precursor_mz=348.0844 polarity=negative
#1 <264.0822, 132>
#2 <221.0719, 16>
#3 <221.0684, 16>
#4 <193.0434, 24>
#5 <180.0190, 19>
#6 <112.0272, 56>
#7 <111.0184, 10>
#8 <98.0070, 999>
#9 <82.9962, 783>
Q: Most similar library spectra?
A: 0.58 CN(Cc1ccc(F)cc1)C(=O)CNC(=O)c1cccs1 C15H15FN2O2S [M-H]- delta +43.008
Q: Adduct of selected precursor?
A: [M-H]-
Q: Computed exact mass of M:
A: 349.0919
Q: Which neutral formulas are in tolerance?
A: C16H19N3O2S2 (-0.6 ppm), C9H22ClFN5O2PS (+3.5 ppm), C11H14F3N7OS (-4.5 ppm), C9H19F3N5O2PS (-9.3 ppm); 99 CHNOPSFCl formulas within 10 ppm
Q: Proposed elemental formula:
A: C16H19N3O2S2
Q: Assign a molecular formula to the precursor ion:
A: C16H18N3O2S2-
Q: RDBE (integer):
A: 9
Q: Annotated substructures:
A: amide, thiophene, thiazole
Q: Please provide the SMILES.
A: CC(NC(=O)c1cccs1)C(=O)NC(c1nc(C)cs1)C1CC1
Q: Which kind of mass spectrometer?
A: Bruker timsTOF Pro 2
Q: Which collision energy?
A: 40 eV
Q: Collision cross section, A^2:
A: 185.2
